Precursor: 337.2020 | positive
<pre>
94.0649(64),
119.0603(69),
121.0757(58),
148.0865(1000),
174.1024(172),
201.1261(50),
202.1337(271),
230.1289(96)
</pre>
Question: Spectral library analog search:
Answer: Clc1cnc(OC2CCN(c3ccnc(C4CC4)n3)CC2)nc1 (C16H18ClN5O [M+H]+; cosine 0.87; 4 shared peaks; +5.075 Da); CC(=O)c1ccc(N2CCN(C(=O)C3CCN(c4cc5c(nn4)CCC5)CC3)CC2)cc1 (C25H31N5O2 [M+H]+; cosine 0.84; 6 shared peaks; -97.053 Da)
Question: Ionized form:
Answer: [M+H]+
Question: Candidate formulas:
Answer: C12H25F5N4O (-0.4 ppm), C20H24N4O (-0.9 ppm), C17H30F2O2S (+3.8 ppm); 13 CHNOPSFCl formulas within 5 ppm
Question: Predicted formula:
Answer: C20H24N4O
Question: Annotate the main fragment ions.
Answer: 230.1289 C13H16N3O+; 202.1337 C12H16N3+; 174.1024 C10H12N3+; 148.0865 C8H10N3+; 119.0603 C7H7N2+
Question: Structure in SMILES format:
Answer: Cc1cccc(NC(=O)C2CCN(c3ccc(C4CC4)nn3)CC2)c1
Question: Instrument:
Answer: Orbitrap ID-X
Question: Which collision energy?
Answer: NCE 60%
